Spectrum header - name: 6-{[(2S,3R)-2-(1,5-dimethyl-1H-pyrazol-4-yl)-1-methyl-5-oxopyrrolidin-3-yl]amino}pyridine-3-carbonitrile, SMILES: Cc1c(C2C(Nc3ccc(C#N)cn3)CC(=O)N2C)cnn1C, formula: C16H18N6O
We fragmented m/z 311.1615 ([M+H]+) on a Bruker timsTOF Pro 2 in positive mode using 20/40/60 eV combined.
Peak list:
(96.045;15) (103.030;10)
(109.077;23) (130.041;11)
(133.077;19) (156.056;33)
(184.051;16) (192.114;21)
(215.094;63) (221.083;8)
(252.125;54) (280.120;100)
CCS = 183.1
